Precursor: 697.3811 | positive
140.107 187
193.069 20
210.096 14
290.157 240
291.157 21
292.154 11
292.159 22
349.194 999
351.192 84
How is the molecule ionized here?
[2M+H]+
Empirical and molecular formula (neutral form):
C19H28N2O2S
Which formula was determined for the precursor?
C38H57N4O4S2+
Unsaturation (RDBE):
7
Deduced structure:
CC(=O)NC1CCC(NC(=O)c2csc(C3CCCCC3)c2)CC1
Which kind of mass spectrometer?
Bruker timsTOF Pro 2
CE:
40 eV
Collision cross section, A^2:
284.9
